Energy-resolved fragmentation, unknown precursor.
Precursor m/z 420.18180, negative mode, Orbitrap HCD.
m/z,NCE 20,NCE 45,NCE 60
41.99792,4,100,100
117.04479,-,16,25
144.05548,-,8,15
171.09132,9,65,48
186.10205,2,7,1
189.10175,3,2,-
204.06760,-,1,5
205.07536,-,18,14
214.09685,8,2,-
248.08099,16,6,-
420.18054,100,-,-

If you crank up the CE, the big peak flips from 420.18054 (C26H22N5O-) to 41.99792 (CNO-).
Question: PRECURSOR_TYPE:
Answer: [M-H]-
Question: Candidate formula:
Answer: C26H23N5O
Question: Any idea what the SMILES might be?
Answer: CC(C)C(NC(=O)c1cc(-c2cccnc2)nc2ccccc12)c1nc2ccccc2[nH]1
